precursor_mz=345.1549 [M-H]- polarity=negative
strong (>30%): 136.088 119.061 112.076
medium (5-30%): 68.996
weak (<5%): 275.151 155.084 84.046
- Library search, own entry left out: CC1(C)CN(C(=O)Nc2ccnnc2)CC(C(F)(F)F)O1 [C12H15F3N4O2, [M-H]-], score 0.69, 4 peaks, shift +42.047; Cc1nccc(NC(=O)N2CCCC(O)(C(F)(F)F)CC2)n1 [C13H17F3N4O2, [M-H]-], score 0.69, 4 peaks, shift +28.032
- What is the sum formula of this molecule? C15H21F3N4O2
- Annotate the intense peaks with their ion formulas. 136.088 C7H10N3-, 119.061 C7H7N2-, 112.076 C6H10NO-
- For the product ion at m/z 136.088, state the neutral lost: C8H10F3NO2
- Functional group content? alcohol; urea; pyrazole; trifluoromethyl
- Report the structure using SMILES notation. N1(C(=O)NC2CCCc3cn[nH]c32)CCCC(O)(C(F)(F)F)CC1
- Assigned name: 4-hydroxy-N-(4,5,6,7-tetrahydro-1H-indazol-7-yl)-4-(trifluoromethyl)azepane-1-carboxamide
- Instrument: Bruker timsTOF Pro 2
- Energy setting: 40 eV
- Collision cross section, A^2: 172.1
